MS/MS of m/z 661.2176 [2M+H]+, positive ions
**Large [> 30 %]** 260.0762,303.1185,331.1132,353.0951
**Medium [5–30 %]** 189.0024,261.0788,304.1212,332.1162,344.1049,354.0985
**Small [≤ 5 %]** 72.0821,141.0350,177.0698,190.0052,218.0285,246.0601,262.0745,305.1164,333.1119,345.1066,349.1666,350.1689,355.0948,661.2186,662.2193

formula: C14H19FN2O4S
smiles: CCC1C(=O)NCCCN1S(=O)(=O)c1ccc(OC)cc1F
name: (3R)-3-ethyl-4-(2-fluoro-4-methoxybenzenesulfonyl)-1,4-diazepan-2-one
instrument: Bruker timsTOF Pro 2
collision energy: 20/40/60 eV combined
ccs: 243.7
